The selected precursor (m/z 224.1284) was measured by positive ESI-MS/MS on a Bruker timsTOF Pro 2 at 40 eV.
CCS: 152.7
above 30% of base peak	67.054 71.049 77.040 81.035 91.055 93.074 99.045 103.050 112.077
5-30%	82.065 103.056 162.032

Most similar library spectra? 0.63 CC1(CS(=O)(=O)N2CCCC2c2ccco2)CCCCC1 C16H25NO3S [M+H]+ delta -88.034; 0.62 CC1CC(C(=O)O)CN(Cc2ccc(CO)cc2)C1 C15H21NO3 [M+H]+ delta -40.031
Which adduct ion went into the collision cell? [M+H-CH3OH]+
exact_mass_neutral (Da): 255.1471
Which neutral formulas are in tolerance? C13H21NO4 (+1.1 ppm), C10H22FNO5 (-3.4 ppm), C14H17N5 (-4.1 ppm), C8H22ClN5O2 (+4.5 ppm), C11H18FN5O (-8.6 ppm); 8 CHNOPSFCl formulas within 10 ppm
What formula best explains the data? C13H21NO4
Identify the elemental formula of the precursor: C12H18NO3+
What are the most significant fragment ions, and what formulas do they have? 99.045 C5H7O2+; 81.035 C5H5O+; 77.040 C6H5+
What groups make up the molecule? carboxylic acid, amide, methoxy
Structure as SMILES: COC1(CC(=O)N(C)C2CC(C(=O)O)C2)CCC1
